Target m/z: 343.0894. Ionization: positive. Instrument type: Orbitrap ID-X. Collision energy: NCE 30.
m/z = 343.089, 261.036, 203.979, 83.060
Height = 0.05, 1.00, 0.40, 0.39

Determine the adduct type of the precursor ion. [M+H]+. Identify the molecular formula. C13H18N4O3S2. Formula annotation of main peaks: 261.036 C9H13N2O3S2+; 203.979 C6H6NO3S2+; 83.060 C4H7N2+. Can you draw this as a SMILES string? c1cn(CCCNC(=O)c2sc(S(N)(=O)=O)cc2C)c(C)n1.
